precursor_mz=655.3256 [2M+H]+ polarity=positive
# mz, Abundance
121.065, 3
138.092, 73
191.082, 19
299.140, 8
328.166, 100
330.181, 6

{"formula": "C18H21N3O3", "precursor_ion": "C36H43N6O6+", "smiles": "C1(C(=O)NC23CCCCC2NC(=O)C3)CNC(=O)c2ccccc21", "instrument": "Bruker timsTOF Pro 2", "collision_energy": "40 eV", "ccs": "241.7"}
